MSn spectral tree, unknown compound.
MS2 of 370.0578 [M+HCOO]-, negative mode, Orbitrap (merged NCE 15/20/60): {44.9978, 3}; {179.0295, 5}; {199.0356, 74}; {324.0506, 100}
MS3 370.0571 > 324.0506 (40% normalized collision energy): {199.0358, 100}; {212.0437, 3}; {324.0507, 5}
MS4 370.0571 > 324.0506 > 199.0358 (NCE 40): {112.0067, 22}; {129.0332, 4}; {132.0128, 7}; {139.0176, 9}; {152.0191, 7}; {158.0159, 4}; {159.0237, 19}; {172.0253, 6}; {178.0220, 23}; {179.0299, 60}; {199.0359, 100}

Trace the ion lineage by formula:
C16H12ClF3N3O2- -(CH2O2)-> C15H10ClF3N3-
1. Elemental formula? C15H11ClF3N3
2. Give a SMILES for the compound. Nc1nc2cc(C(F)(F)F)ccc2n1Cc1ccc(Cl)cc1
